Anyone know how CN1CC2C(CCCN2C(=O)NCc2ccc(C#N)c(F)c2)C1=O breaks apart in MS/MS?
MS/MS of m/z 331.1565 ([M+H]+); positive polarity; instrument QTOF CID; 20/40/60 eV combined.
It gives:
large [over 30%]:
181.098 / 155.118 / 153.103
medium [5 to 30%]:
331.157 / 138.092 / 134.041 / 126.092 / 125.074 / 124.076 / 111.056 / 110.061 / 107.030 / 96.081 / 96.045
small [up to 5%]:
300.114 / 152.095 / 137.071 / 99.056 / 84.081
